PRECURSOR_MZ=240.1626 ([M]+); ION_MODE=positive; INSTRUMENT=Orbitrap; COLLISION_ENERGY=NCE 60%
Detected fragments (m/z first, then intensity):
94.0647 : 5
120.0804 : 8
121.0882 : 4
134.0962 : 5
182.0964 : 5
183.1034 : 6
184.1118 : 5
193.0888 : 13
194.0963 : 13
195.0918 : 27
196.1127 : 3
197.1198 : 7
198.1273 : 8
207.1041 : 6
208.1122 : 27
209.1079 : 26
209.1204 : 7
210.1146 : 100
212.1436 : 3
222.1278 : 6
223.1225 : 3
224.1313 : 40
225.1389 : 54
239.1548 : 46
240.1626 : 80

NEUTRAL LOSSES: CH3 (a methyl radical) to 225.1389
FORMULA: C16H20N2
SMILES: Cc1cc(-c2cc(C)c(N)c(C)c2)cc(C)c1N
NAME: 3,3',5,5'-Tetramethylbenzidine
